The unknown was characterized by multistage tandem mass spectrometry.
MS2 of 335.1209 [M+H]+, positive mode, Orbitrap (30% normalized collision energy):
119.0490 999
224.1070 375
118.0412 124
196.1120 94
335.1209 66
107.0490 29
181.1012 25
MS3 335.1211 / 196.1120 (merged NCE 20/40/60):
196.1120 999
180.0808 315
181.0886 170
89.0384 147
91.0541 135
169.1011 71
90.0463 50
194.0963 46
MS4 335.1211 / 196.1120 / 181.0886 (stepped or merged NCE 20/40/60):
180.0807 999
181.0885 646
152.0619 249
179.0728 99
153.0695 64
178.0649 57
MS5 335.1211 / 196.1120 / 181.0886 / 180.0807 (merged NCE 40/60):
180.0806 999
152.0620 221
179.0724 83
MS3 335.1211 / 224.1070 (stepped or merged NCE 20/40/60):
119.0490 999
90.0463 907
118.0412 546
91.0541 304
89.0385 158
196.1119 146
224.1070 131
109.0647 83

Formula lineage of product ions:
C20H19N2OS+, minus C6H5NOS gives C14H14N+, minus CH3 gives C13H11N+, minus H gives C13H10N+
C20H19N2OS+, minus C5H5NS gives C15H14NO+
Q: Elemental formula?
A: C20H18N2OS
Q: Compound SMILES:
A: Cc1ccc(NC(=O)c2ccc(CSc3ccccn3)cc2)cc1
